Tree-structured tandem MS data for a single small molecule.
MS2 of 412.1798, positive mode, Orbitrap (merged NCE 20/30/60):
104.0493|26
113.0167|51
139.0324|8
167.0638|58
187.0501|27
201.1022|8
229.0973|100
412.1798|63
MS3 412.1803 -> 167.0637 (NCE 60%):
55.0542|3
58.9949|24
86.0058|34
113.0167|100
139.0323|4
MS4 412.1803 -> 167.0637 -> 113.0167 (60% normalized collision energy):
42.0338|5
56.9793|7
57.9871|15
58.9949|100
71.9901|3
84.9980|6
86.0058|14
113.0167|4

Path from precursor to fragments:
C21H26N5O2S+ -(C13H15N3O2)-> C8H11N2S+ -(C4H6)-> C4H5N2S+
- Ion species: [M+H]+
- Which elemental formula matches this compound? C21H25N5O2S
- Top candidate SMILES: CCCOc1cn(-c2ccccc2)nc1C(=O)NC1CCN(c2nccs2)CC1
